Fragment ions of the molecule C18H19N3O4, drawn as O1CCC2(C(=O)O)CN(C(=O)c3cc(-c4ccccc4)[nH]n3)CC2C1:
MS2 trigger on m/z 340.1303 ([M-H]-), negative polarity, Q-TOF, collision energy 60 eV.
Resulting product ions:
102.0342 7
115.0547 5
143.0610 100
170.0818 3
198.0679 4
237.1031 3
CCS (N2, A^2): 183.8
